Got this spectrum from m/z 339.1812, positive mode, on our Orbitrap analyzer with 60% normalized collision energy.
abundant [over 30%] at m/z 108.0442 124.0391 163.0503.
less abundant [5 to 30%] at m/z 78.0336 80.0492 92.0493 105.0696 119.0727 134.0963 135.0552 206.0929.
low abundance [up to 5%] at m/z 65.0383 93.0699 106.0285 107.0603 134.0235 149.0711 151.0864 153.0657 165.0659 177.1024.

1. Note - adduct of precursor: [M+H]+
2. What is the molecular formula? C19H22N4O2
3. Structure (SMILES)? N(C)C(=O)c1ccc(C(=O)N2CCN(C)CC2c2ccccc2)cn1
4. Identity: N-methyl-5-(4-methyl-2-phenylpiperazine-1-carbonyl)pyridine-2-carboxamide
